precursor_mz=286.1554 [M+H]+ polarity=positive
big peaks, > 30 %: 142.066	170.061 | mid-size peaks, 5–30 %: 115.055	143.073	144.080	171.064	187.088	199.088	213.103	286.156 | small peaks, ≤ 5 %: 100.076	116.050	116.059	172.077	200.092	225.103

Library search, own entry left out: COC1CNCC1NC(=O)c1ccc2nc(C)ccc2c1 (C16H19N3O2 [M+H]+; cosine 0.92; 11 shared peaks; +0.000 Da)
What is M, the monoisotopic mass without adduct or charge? 285.1477
Formula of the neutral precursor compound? C16H19N3O2
Top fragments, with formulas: 170.061 C11H8NO+; 143.073 C10H9N+; 142.066 C10H8N+
Give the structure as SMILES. Cc1ccc2cc(C(=O)NCC3CNCCO3)ccc2n1
Compound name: 2-methyl-N-[(morpholin-2-yl)methyl]quinoline-6-carboxamide
Which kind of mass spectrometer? Bruker timsTOF Pro 2
CE: 40 eV
Collision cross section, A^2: 175.3
